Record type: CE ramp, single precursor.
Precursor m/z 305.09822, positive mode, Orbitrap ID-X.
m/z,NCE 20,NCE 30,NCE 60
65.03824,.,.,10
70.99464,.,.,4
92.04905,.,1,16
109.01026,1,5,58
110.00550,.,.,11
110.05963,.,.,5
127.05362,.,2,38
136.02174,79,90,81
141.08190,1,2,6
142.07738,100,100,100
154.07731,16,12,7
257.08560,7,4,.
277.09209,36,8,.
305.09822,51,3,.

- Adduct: [M+H]+
- Fragmentation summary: 154.07731 C7H9FN3+, 142.07738 C6H9FN3+, 92.04905 C6H6N+
- What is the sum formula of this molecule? C13H13FN6S
- Please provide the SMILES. n1cnc(CC)c(F)c1NCc1cn(-c2cccs2)nn1
